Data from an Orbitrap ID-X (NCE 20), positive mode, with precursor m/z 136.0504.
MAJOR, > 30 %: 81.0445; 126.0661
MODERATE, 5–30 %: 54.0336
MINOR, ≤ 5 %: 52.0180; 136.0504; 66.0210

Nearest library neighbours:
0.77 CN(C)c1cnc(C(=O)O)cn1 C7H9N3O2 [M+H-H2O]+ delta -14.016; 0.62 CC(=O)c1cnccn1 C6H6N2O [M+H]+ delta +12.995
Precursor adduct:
[M+H-H2O]+
Deduce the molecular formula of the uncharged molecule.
C6H7N3O2
Annotated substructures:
carboxylic acid
Report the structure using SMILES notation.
CNc1cnc(C(=O)O)cn1
